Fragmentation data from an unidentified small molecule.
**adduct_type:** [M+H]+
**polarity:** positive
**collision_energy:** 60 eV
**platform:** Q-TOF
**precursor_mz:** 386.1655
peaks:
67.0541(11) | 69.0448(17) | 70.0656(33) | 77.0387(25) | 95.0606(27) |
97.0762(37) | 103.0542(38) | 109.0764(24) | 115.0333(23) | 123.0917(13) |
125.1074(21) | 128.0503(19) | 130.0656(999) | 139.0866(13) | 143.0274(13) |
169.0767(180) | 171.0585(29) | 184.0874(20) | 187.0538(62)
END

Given [M+H]+, one obtains M = 386.1655 - 1.0073 = 385.1582 Da.
Accurate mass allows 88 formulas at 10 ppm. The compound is C19H23N5O2S (+2.5 ppm, 11 rings plus double bonds).
How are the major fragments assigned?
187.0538 C7H11N2O2S+, loss of C12H13N3
169.0767 C11H9N2+, loss of C8H15N3O2S
130.0656 C9H8N+, loss of C10H16N4O2S
103.0542 C8H7+, loss of C11H17N5O2S
97.0762 C5H9N2+, loss of C14H15N3O2S
Assigned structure c1cccc2c1CC(n1ccnc1)CN2S(=O)(=O)c1c(C)nn(CC)c1C; molecular formula C19H23N5O2S.
